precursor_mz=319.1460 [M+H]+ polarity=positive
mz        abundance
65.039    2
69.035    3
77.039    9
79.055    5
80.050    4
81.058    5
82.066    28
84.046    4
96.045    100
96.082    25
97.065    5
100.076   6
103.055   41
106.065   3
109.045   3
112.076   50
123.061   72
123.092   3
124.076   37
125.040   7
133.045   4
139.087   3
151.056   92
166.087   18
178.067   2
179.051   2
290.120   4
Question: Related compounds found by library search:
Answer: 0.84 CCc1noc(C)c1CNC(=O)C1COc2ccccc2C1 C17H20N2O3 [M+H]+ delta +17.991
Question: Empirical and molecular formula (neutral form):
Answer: C17H19FN2O3
Question: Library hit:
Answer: N-[(3-ethyl-5-methyl-1,2-oxazol-4-yl)methyl]-6-fluoro-3,4-dihydro-2H-1-benzopyran-3-carboxamide
Question: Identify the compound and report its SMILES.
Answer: CCc1noc(C)c1CNC(=O)C1COc2ccc(F)cc2C1
Question: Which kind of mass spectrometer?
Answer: Bruker timsTOF Pro 2
Question: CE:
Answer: 40 eV
Question: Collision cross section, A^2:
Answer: 169.1
